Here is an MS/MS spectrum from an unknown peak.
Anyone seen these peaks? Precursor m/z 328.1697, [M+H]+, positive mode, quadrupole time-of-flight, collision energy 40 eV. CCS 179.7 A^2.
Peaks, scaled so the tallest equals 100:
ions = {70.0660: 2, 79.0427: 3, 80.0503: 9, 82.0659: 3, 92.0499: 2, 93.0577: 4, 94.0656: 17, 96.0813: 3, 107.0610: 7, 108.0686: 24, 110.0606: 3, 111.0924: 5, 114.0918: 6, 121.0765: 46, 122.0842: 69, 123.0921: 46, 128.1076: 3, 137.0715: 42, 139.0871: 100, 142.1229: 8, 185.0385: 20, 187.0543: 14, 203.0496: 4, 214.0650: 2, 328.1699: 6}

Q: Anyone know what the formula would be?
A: C15H25N3O3S
Q: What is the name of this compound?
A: N,N-dimethyl-5-{[2-(propan-2-yl)-1,4-oxazepan-4-yl]sulfonyl}pyridin-2-amine
Q: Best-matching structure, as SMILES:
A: CC(C)C1CN(S(=O)(=O)c2ccc(N(C)C)nc2)CCCO1
